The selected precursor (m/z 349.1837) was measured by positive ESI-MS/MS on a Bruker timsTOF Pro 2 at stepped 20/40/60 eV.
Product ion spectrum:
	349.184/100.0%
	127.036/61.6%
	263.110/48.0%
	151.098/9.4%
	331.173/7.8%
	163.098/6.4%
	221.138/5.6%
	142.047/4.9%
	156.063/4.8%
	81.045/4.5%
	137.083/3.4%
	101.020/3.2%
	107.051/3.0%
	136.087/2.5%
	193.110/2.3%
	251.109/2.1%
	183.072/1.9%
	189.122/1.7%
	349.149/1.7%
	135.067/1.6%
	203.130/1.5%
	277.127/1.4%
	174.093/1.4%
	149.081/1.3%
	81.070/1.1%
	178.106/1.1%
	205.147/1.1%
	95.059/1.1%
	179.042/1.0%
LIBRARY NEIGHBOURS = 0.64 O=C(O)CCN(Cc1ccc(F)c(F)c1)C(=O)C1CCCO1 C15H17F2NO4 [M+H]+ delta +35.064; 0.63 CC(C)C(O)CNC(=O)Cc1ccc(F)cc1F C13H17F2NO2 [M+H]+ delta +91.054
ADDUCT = [M+H]+
FORMULA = C18H22F2N4O
FRAGMENTS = 331.173 C18H21F2N4+, 263.110 C13H13F2N4+, 163.098 C8H11N4+, 151.098 C7H11N4+, 127.036 C7H5F2+
RDBE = 9
SMILES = CN(Cc1ccc(F)c(F)c1)c1cc(N2CCC(C)(O)CC2)ncn1
